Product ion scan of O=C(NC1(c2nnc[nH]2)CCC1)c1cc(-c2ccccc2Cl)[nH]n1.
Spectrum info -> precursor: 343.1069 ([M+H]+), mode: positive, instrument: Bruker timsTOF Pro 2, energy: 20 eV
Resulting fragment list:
peak_mz	RelativeIntensity (%)	ion
343.108	34.9	C16H16ClN6O+
326.080	2.2	C16H13ClN5O+
296.070	2.7
274.075	6.8	C14H13ClN3O+
222.044	22.0	C10H9ClN3O+
205.017	20.3	C10H6ClN2O+
122.072	100.0	C6H8N3+
Ion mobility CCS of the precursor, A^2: 184.1
